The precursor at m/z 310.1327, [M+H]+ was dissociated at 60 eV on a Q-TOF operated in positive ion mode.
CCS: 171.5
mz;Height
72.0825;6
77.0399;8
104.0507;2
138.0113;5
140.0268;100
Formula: C15H20ClN3O2
Precursor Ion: C15H21ClN3O2+
Diagnostic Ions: 77.0399 = phenyl; 72.0825 = valine immonium
Smiles: CC(C)C(N)C(=O)NC1CCN(c2ccccc2Cl)C1=O
Name: (2S)-2-amino-N-[1-(2-chlorophenyl)-2-oxopyrrolidin-3-yl]-3-methylbutanamide
